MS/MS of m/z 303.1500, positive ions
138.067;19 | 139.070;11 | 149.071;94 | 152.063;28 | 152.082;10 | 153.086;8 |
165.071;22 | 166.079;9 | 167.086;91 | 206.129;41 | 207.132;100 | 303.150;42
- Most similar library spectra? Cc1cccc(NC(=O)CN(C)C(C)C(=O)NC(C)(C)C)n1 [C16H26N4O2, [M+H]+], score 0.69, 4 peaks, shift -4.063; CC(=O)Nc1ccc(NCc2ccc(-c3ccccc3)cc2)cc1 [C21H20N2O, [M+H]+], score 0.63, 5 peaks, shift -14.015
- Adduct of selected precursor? [M+H-H2O]+
- Formulas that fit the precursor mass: C15H23F3N2S (-0.4 ppm), C8H23F2N6O3P (-1.4 ppm), C9H23ClF2N6O2 (-1.9 ppm), C20H20N2O2 (+2.5 ppm), C12H21F5N2O2 (+3.0 ppm); 20 CHNOPSFCl formulas within 5 ppm
- What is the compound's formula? C20H20N2O2
- Which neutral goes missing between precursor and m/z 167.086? C7H8N2O
- SMILES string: c1ccccc1NC(=O)NCCC(O)c1cccc2ccccc12
- Instrument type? Orbitrap ID-X
- Energy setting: NCE 15/20/60 merged
